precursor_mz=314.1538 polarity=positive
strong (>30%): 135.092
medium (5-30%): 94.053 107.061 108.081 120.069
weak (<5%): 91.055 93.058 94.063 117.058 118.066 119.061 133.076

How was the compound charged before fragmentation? [M+H]+. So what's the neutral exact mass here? 313.1460. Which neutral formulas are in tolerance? C12H17F2N7O (+0.8 ppm), C14H23N3O3S (+1.6 ppm), C12H28NO4PS (-3.6 ppm), C10H23N3O8 (-6.4 ppm), C15H24NO4P (+7.1 ppm); 34 CHNOPSFCl formulas within 10 ppm. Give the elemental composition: C14H23N3O3S. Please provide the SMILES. O=S(=O)(CC1CCOCC1)NCc1cn2c(n1)CCCC2. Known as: N-({5H,6H,7H,8H-imidazo[1,2-a]pyridin-2-yl}methyl)-1-(oxan-4-yl)methanesulfonamide. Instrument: Bruker timsTOF Pro 2. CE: 60 eV. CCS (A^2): 247.9.
